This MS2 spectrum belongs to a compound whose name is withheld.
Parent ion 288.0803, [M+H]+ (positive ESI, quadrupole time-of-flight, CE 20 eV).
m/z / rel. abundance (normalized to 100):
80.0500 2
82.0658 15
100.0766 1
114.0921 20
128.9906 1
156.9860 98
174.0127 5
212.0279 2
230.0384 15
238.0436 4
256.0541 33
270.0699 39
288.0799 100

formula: C13H15ClFNO3
smiles: COC1CC(CO)N(C(=O)c2cc(Cl)ccc2F)C1
